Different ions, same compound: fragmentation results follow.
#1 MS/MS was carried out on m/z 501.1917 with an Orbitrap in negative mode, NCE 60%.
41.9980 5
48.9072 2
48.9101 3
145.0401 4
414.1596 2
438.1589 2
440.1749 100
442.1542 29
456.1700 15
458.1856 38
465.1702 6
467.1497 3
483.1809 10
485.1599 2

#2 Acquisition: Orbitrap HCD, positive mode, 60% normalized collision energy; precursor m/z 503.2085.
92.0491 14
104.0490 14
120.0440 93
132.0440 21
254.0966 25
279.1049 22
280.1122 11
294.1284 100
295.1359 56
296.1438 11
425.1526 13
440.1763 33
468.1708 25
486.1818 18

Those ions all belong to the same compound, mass 502.1990 from 501.1917 as [M-H]-; 502.2012 from 503.2085 as [M+H]+.
{"formula": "C31H26N4O3", "fragments": "from the [M+H]+ precursor, 486.1818 C31H24N3O3+, 468.1708 C31H22N3O2+, 440.1763 C30H22N3O+, 295.1359 C22H17N+, 294.1284 C22H16N+", "smiles": "Cc1c(-c2ccc(C(N)=O)c3[nH]c4cc(C(C)(C)O)ccc4c23)cccc1-n1cnc2ccccc2c1=O"}
